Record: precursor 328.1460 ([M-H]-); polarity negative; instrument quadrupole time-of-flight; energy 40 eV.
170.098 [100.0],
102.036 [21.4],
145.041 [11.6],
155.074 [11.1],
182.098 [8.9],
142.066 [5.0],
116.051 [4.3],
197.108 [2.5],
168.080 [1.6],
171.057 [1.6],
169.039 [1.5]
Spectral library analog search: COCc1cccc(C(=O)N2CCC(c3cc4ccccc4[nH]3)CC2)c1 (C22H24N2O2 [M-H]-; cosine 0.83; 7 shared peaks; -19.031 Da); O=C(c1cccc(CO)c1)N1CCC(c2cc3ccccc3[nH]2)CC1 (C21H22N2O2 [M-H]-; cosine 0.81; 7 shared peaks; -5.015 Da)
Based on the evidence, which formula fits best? C21H19N3O
Please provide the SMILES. N#Cc1cccc(C(=O)N2CCC(c3cc4ccccc4[nH]3)CC2)c1
